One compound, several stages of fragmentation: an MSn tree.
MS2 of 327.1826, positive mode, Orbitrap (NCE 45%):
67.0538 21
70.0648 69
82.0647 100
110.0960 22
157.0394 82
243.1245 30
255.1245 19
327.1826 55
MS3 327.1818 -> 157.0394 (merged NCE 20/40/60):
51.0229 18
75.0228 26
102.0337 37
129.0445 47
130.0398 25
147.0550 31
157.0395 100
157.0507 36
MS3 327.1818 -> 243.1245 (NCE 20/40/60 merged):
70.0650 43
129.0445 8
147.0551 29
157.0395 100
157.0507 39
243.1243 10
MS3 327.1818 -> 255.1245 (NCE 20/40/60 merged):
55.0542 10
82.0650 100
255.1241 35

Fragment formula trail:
C18H23N4O2+ -(C9H18N2O)-> C9H5N2O+
C18H23N4O2+ -(C5H8O)-> C13H15N4O+
C18H23N4O2+ -(C4H8O)-> C14H15N4O+
What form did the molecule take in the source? [M+H]+. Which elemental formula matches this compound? C18H22N4O2. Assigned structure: C1COCCC1N1CCC(NC(=O)c2ccc3nccnc3c2)C1. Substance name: N-[1-(Oxan-4-yl)pyrrolidin-3-yl]quinoxaline-6-carboxamide.
